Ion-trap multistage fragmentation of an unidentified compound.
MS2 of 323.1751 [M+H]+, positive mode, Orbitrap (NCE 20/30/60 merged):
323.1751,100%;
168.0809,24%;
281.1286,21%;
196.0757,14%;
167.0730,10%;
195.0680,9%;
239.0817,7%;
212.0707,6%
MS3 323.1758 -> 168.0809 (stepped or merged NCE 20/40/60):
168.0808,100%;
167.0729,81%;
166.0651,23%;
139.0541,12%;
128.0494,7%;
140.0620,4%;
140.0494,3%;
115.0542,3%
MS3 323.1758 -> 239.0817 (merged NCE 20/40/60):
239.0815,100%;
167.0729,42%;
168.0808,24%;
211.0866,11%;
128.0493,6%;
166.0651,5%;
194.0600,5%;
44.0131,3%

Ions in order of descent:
C20H23N2O2+ -(C8H13NO2)-> C12H10N+
C20H23N2O2+ -(C6H12)-> C14H11N2O2+
FORMULA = C20H22N2O2
SMILES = CCCCCCNC(=O)c1cc(-c2ccco2)nc2ccccc12
